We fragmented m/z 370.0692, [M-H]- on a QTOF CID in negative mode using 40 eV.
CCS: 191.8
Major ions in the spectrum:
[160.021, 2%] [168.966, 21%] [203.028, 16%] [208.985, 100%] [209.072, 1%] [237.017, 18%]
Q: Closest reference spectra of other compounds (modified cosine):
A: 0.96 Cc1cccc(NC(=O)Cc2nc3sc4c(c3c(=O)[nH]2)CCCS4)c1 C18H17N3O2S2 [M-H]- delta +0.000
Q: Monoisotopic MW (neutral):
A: 371.0762
Q: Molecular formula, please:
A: C18H17N3O2S2
Q: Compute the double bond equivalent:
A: 12
Q: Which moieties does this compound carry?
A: amide, thioether, benzene ring, thiophene, pyrimidine
Q: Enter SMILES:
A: Cc1ccc(NC(=O)Cc2nc3sc4c(c3c(=O)[nH]2)CCCS4)cc1
Q: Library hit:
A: N-(4-methylphenyl)-2-{3-oxo-8,10-dithia-4,6-diazatricyclo[7.4.0.0,2,7]trideca-1(9),2(7),5-trien-5-yl}acetamide
